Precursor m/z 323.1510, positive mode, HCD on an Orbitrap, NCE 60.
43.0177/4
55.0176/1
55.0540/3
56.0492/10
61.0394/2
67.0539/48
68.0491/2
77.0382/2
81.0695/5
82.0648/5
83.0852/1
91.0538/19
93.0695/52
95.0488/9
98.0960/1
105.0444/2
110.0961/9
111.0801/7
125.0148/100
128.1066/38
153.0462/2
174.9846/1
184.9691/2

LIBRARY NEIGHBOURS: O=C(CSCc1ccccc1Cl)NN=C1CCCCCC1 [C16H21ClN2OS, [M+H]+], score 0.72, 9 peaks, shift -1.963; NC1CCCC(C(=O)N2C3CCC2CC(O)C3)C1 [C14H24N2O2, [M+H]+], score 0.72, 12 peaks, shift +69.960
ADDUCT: [M+H]+
NEUTRAL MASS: 322.1448
FORMULA: C17H23ClN2O2
PRECURSOR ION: C17H24ClN2O2+
SMILES: CCC(NC(=O)N1C2CCC1C(CO)C2)c1ccc(Cl)cc1
NAME: N-[1-(4-chlorophenyl)propyl]-2-(hydroxymethyl)-7-azabicyclo[2.2.1]heptane-7-carboxamide
